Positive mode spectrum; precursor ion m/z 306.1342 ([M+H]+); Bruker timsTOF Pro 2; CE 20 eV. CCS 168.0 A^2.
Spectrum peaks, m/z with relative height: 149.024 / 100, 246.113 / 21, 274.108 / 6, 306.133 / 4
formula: C16H19NO5
smiles: COC(=O)C1(NC(=O)c2ccc3c(c2)OCO3)CCCCC1
